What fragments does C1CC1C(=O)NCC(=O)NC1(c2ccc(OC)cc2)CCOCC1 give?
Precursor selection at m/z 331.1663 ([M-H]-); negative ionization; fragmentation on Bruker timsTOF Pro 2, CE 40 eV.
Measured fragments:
Product m/z, abundance, annotation
141.0670, 100, C6H9N2O2-
146.0614, 83, C9H8NO-
255.1138, 80, C15H15N2O2-
331.1666, 58, C18H23N2O4-
134.0615, 53, C8H8NO-
124.0401, 45, C6H6NO2-
118.0299, 39, 
271.1071, 38, C15H15N2O3-
Collision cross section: 186.9
